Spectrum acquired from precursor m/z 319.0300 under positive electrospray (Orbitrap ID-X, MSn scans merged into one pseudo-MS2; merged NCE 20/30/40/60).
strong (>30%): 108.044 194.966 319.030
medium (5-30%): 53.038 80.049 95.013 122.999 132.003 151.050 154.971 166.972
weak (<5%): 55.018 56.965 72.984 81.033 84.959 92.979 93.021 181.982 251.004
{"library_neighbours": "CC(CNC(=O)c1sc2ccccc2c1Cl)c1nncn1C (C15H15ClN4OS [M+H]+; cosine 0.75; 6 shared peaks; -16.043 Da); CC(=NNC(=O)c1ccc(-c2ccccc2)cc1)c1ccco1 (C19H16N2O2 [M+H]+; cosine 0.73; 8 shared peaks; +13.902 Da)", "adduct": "[M+H]+", "neutral_mass": "318.0230", "formula": "C15H11ClN2O2S", "smiles": "CC(=NNC(=O)c1sc2ccccc2c1Cl)c1ccco1", "name": "3-chloro-N'-[1-(2-furyl)ethylidene]-1-benzothiophene-2-carbohydrazide"}
